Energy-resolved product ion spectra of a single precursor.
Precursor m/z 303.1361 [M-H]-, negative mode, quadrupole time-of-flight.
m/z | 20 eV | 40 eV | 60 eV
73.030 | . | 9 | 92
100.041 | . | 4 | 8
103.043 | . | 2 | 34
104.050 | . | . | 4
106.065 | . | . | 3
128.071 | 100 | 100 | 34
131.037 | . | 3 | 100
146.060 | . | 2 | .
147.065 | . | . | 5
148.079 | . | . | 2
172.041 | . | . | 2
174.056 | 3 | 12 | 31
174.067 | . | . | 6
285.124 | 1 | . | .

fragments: 174.056 C10H8NO2-, 128.071 C6H10NO2-, 103.043 C7H5N-, 73.030 C3H5O2-
formula: C16H20N2O4
smiles: CC(=O)Nc1ccc(CC(=O)N(C2CC2)C(C)C(=O)O)cc1
name: 2-[N-cyclopropyl-2-(4-acetamidophenyl)acetamido]propanoic acid
